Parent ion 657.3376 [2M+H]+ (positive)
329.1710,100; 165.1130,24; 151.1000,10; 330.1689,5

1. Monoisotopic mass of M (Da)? 328.1648
2. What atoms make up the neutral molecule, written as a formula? C16H20N6O2
3. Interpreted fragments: 329.1710 C16H21N6O2+, 165.1130 C8H13N4+
4. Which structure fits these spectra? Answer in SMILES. CCc1nnc2n1CCN(CC(=O)Nc1oc(C)c(C)c1C#N)C2
5. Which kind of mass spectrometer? Bruker timsTOF Pro 2
6. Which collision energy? 60 eV
7. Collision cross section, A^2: 250.6
